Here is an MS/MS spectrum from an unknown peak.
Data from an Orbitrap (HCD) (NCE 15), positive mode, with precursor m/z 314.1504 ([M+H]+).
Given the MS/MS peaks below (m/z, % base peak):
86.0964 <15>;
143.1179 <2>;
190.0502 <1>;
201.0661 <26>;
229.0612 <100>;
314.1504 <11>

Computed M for [M+H]+: 314.1504 - 1.0073 = 313.1431
Q: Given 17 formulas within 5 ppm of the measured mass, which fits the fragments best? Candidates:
C9H21ClFN7O2 +0.6 ppm, 100%
C10H19N9OS -0.7 ppm, 100%
C10H25ClN5O2P -1.0 ppm, 100%
C8H21FN7O3P +1.2 ppm, 100%
C17H19N3O3 +1.5 ppm, 100%
Candidate C17H19N3O3 preferred (+1.5 ppm, RDBE 10); candidates such as C10H19N9OS achieve the same coverage only with more heteroatom kinds.
How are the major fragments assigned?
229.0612 C12H9N2O3+, loss of C5H11N
201.0661 C11H9N2O2+, loss of C6H11NO
86.0964 C5H12N+, loss of C12H8N2O3
Fragmentation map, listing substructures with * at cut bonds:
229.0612 *C(=O)CNC(=O)c1c[nH]c2ccccc2c1=O
201.0661 *CNC(=O)c1c[nH]c2ccccc2c1=O
86.0964 *N1CCC(C)C1
Note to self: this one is CC1CCN(C(=O)CNC(=O)c2c[nH]c3ccccc3c2=O)C1, C17H19N3O3.
